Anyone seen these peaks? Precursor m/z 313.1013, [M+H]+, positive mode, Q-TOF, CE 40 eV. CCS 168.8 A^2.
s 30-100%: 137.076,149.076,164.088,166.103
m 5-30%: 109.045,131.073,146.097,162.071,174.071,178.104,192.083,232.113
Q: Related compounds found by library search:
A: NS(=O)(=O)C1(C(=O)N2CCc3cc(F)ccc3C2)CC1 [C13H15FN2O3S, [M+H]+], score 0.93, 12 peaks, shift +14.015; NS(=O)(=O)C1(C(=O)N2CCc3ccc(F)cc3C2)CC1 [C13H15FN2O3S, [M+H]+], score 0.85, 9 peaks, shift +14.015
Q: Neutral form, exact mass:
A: 312.0944
Q: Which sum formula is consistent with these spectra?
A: C14H17FN2O3S
Q: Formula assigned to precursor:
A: C14H18FN2O3S+
Q: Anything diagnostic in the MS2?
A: 109.045 = fluorobenzyl
Q: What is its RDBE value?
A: 7
Q: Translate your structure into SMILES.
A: C1(C(=O)N2CCc3cc(F)cc(C)c3C2)(S(N)(=O)=O)CC1
